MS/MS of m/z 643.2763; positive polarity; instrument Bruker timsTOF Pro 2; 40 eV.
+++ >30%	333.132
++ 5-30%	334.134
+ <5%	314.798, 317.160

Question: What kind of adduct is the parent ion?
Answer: [2M+Na]+
Question: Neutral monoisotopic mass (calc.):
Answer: 310.1430
Question: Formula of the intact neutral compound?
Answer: C17H18N4O2
Question: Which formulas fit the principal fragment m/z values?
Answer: 333.132 C17H18N4NaO2+
